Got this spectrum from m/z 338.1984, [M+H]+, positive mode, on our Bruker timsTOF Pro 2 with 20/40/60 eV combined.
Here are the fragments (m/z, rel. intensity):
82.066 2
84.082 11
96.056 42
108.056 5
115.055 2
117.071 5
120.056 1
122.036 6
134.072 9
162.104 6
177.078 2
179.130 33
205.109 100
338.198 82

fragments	205.109 C10H13N4O+; 179.130 C9H15N4+; 162.104 C9H12N3+; 134.072 C7H8N3+; 117.071 C9H9+; 108.056 C5H6N3+; 96.056 C4H6N3+; 84.082 C5H10N+
diagnostic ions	84.082 = tetrahydropyridinium (piperidine type)
formula	C19H23N5O
smiles	O=C(NC1Cc2ccccc2C1)N1CCC(Nc2cccnn2)CC1
